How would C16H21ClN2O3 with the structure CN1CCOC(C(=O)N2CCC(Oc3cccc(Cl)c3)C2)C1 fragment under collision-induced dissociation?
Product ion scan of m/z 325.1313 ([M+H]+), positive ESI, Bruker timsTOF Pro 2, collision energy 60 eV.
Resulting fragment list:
major (30-100%): [70.0655 [C4H8N+], 72.0811 [C4H10N+], 100.0760 [C5H10NO+]]
moderate (5-30%): [125.0153 [C7H6Cl+]]
minor (0-5%): [82.0650 [C5H8N+], 85.0524 [C4H7NO+]]
